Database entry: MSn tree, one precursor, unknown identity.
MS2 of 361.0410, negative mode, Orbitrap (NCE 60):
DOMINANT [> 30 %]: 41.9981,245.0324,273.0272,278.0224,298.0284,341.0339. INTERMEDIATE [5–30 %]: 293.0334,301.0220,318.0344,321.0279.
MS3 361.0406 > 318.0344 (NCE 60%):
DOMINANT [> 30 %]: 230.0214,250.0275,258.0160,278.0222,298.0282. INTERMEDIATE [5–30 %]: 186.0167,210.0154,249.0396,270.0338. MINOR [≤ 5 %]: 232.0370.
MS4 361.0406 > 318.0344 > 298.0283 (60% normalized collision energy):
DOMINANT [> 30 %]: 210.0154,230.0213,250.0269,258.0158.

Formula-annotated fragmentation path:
C15H7F6N2O2- -(CHNO)-> C14H6F6NO- -(FH)-> C14H5F5NO-
{"adduct": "[M-H]-", "formula": "C15H8F6N2O2", "class": "Benzimidazoles / Phenylbenzimidazoles", "smiles": "O=c1[nH]c2cc(C(F)(F)F)ccc2n1-c1cc(C(F)(F)F)ccc1O"}
